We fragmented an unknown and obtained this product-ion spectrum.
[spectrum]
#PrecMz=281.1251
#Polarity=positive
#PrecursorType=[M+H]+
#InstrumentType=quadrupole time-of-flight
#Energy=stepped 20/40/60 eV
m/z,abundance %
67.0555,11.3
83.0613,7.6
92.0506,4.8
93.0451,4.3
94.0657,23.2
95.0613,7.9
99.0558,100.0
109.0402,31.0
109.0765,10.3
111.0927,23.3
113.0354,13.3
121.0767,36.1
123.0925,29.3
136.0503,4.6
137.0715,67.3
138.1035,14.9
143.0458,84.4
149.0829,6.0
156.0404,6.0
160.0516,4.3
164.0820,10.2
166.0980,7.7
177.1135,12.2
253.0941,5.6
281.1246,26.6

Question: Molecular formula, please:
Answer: C12H16N4O4
Question: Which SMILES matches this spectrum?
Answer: COCc1nn(Cc2nc(C3CCCC3)no2)c(=O)o1
